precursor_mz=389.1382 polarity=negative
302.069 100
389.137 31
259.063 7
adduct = [M-H]-
neutral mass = 390.1459
formula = C19H23ClN4O3
groups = amide; urea; benzene ring; indole; piperidine; morpholine; aryl chloride
smiles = O=C(NC1CCN(C(=O)c2cc3ccc(Cl)cc3[nH]2)CC1)N1CCOCC1
instrument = Bruker timsTOF Pro 2
collision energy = 20 eV
ccs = 206.9
